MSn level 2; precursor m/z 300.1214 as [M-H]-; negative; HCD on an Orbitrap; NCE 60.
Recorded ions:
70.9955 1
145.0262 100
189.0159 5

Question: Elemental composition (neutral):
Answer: C15H18F3NO2
Question: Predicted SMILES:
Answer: CC1(CNC(=O)c2cccc(C(F)(F)F)c2)CCOCC1
